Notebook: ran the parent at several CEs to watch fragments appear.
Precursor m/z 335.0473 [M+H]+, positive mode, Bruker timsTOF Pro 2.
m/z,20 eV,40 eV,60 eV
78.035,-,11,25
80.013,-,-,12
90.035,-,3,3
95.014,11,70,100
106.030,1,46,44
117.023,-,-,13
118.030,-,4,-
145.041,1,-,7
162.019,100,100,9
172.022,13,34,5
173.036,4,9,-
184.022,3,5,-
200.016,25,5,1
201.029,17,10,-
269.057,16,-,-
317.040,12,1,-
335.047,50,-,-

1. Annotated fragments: 317.040 C15H7F2N2O4+, 269.057 C14H9N2O4+, 201.029 C10H5N2O3+, 200.016 C8H4F2NO3+, 80.013 C4H2NO+
2. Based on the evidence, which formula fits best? C15H8F2N2O5
3. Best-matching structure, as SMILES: O=C(Nc1ccc2c(c1)OC(F)(F)O2)c1cc(-c2ccco2)on1
